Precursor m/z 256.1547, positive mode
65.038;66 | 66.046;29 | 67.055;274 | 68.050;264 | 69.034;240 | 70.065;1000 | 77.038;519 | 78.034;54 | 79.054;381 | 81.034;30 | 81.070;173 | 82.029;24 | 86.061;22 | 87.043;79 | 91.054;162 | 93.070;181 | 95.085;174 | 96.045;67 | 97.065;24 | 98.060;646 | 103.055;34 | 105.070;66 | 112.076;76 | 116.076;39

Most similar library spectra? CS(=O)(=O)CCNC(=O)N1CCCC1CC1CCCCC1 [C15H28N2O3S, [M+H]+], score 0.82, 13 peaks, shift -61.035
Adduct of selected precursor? [M+H]+
Molecular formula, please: C13H21NO4
Which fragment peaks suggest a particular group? 70.065 = pyrrolinium (proline/pyrrolidine immonium)
Elucidated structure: O=C(O)C1CCN(C(=O)CCC2CCOCC2)C1
MS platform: Bruker timsTOF Pro 2
Collision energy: 60 eV
Collision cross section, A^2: 155.2
